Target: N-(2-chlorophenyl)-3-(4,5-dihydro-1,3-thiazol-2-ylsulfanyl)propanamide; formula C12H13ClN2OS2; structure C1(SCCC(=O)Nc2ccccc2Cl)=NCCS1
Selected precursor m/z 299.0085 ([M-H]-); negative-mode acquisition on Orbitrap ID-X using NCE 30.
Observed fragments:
strong (>30%): 57.9751 126.0111 223.0640
medium (5-30%): 70.0657 117.9787
